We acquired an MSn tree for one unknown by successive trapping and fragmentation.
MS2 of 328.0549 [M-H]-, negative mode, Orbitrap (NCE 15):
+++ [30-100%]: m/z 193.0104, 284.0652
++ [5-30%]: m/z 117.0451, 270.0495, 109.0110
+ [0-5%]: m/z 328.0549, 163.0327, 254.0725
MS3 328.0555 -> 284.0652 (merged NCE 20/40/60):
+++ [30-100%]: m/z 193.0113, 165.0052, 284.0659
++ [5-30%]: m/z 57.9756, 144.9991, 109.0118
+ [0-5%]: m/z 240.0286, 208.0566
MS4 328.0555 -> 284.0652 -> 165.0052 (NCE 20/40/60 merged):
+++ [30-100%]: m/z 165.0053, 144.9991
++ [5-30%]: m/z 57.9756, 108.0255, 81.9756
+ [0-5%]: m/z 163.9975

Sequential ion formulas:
C16H11FN3O2S- -(CO2)-> C15H11FN3S-
- Deduce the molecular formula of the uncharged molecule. C16H12FN3O2S
- Annotated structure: O=C(O)CSc1nnc(-c2ccc(F)cc2)n1-c1ccccc1
